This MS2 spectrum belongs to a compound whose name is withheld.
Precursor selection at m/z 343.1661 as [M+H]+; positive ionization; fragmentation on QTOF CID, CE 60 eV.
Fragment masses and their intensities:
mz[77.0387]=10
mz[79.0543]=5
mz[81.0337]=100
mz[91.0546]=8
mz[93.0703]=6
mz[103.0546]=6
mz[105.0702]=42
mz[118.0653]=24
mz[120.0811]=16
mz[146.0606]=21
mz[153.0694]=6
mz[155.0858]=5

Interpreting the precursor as [M+H]+ gives M = 343.1661 - 1.0073, i.e. 342.1588 Da.
Formula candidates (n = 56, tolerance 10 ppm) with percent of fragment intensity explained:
C12H22N8O2S +0.5 ppm, 100%
C19H22N2O4 +2.5 ppm, 100%
C17H19FN6O -4.7 ppm, 100%
C13H23N6O3P +5.5 ppm, 98%
Rather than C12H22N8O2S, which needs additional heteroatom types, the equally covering C19H22N2O4 is selected (+2.5 ppm, RDBE 10).
Observed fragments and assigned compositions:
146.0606 C9H8NO+, loss of C10H15NO3
120.0811 C8H10N+, loss of C11H13NO4
118.0653 C8H8N+, loss of C11H15NO4
105.0702 C8H9+, loss of C11H14N2O4
81.0337 C5H5O+, loss of C14H18N2O3
Substructure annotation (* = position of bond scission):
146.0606 *Cc1ccccc1CNC(*)=O
120.0811 *Cc1ccccc1CN*
118.0653 *Cc1ccccc1CN*
105.0702 *Cc1ccccc1C*
These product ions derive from COCc1ccccc1CNC(=O)C1CC(=O)N(Cc2ccco2)C1, molecular formula C19H22N2O4.
